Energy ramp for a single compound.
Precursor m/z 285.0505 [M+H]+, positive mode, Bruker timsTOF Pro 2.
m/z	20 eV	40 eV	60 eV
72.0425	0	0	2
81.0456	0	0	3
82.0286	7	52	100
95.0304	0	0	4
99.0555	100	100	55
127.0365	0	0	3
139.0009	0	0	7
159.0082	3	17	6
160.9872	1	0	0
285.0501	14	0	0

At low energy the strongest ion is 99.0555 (C4H7N2O+), but at high energy 82.0286 (C4H4NO+) outgrows it.
What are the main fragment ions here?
159.0082 C7H5F2S+, 99.0555 C4H7N2O+, 82.0286 C4H4NO+
Assigned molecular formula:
C12H10F2N2O2S
Please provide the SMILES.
Cc1cc(NC(=O)CSc2ccc(F)c(F)c2)on1
